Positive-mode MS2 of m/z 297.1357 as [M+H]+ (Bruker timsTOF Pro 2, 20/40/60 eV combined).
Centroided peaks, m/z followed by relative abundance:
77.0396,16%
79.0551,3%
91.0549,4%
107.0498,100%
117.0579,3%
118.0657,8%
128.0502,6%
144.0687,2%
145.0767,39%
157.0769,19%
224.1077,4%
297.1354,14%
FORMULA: C16H16N4O2
SMILES: OCc1cn(-c2ccc(NCc3ccc(O)cc3)cc2)nn1
NAME: 4-[({4-[4-(hydroxymethyl)-1H-1,2,3-triazol-1-yl]phenyl}amino)methyl]phenol
